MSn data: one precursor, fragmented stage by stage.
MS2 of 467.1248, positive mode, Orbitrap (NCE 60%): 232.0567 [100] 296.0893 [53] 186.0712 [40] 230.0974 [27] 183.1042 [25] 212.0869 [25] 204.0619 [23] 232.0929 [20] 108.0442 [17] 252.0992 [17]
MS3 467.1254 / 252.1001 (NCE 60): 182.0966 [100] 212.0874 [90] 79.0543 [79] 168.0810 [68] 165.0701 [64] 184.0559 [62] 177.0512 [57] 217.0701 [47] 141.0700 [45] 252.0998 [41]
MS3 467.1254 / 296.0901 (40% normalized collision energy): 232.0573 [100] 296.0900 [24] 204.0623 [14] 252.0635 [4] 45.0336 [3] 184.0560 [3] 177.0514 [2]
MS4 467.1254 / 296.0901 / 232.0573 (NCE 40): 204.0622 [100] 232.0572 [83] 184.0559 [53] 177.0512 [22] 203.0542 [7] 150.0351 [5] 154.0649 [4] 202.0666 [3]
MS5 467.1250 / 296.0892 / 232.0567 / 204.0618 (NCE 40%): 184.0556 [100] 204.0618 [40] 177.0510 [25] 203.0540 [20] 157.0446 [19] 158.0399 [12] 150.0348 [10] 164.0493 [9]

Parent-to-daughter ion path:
C22H22F3N2O4S+, minus C8H9NO4S gives C14H13F3N+
C22H22F3N2O4S+, minus C7H9NO2S gives C15H13F3NO2+, minus C2H5FO gives C13H8F2NO+, minus CO gives C12H8F2N+
- Which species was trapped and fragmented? [M+H]+
- Empirical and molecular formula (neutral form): C22H21F3N2O4S
- Which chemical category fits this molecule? Benzenoids > Benzene and substituted derivatives > Anilides
- Structure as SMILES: Cc1c(C(=O)Nc2ccc(S(C)(=O)=O)cc2)cn(CCO)c1-c1ccccc1C(F)(F)F
- Give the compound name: Esaxerenone
